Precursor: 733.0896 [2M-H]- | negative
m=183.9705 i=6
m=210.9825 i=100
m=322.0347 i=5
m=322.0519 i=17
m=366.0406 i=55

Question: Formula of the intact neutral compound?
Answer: C16H15Cl2N3O3
Question: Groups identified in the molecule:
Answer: carboxylic acid; amide; benzene ring; pyrrolidine; pyrazole; aryl chloride
Question: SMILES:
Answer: CC1(C(=O)O)CCN(C(=O)c2ccn(-c3ccc(Cl)c(Cl)c3)n2)C1
Question: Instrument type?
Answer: Bruker timsTOF Pro 2
Question: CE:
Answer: 60 eV
Question: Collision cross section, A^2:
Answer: 245.4
